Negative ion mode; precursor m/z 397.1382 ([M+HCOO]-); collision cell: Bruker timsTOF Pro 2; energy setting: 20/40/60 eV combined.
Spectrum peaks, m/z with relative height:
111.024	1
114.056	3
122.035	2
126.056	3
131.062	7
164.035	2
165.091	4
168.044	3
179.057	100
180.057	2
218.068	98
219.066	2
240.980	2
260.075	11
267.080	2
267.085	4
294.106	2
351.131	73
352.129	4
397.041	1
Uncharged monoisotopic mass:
352.1396
Formula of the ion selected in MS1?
C17H17N8O4-
Write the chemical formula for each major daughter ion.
351.131 C16H15N8O2-; 179.057 C7H7N4O2-
Formula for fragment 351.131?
C16H15N8O2-
What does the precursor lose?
CH2O2 (formic acid from the adduct) to 351.131
Determine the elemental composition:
C16H16N8O2
Rings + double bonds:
13
Which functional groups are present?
benzene ring; imidazole; pyrimidine
Structural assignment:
Cn1c(=O)c2c(ncn2Cc2nnnn2Cc2ccccc2)n(C)c1=O
